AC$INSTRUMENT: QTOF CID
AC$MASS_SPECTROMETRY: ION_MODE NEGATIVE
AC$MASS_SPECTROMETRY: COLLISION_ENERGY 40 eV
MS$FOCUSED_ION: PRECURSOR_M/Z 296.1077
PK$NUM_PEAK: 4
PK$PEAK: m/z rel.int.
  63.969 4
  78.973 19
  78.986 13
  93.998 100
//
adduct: [M-H]-
candidate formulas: C11H13F2N7O (0.0 ppm), C13H19N3O3S (+0.9 ppm), C8H20ClN7OS (+3.8 ppm), C10H17F6NO2 (-4.6 ppm), C9H15N9OS (+9.9 ppm); 33 CHNOPSFCl formulas within 10 ppm
formula: C13H19N3O3S
rdbe: 6
smiles: CS(=O)(=O)NCC1CCCCN1C(=O)c1ccccn1
name: N-{[1-(pyridine-2-carbonyl)piperidin-2-yl]methyl}methanesulfonamide
